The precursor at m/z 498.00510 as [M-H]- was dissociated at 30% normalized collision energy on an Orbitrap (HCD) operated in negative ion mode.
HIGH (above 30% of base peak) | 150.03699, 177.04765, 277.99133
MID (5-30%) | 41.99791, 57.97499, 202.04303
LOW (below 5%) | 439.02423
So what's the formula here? C21H18BrN5OS2. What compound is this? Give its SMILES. N#Cc1c(NC(=S)NC(=O)c2ccc(Cn3cc(Br)cn3)cc2)sc2c1CCCC2.
